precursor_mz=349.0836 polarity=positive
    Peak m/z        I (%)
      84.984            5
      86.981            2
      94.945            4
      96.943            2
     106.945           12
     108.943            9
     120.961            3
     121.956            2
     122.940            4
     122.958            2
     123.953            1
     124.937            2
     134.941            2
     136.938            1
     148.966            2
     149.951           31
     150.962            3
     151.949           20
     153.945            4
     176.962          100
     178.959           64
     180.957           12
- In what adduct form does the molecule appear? [M+H]+
- Neutral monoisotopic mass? 348.0756
- Formula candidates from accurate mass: C16H13FN2O6 (+1.6 ppm), C13H18Cl2N4O3 (+2.1 ppm), C19H21ClS2 (-2.9 ppm), C24H12O3 (-6.7 ppm), C12H9FN8O4 (+9.3 ppm); 119 CHNOPSFCl formulas within 10 ppm
- Formula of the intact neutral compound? C13H18Cl2N4O3
- formula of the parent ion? C13H19Cl2N4O3+
- Write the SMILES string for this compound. CN(CC(=O)NC(C)(C)C)C(=O)Cn1ncc(Cl)c(Cl)c1=O
- What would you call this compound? N-tert-butyl-2-[2-(4,5-dichloro-6-oxo-1,6-dihydropyridazin-1-yl)-N-methylacetamido]acetamide
- Instrument: Bruker timsTOF Pro 2
- Energy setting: 60 eV
- Collision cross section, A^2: 175.5
